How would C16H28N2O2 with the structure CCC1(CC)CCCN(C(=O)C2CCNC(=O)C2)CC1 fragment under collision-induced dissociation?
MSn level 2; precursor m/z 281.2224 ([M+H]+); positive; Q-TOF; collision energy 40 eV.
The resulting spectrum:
strong (>30%): 156.1756 [C10H22N+] 98.0606 [C5H8NO+]
medium (5-30%): 126.0558 [C6H8NO2+] 264.1972 [C16H26NO2+]
weak (<5%): 80.0499 [C5H6N+] 281.2223 [C16H29N2O2+] 184.1704 [C11H22NO+] 97.1021 [C7H13+]
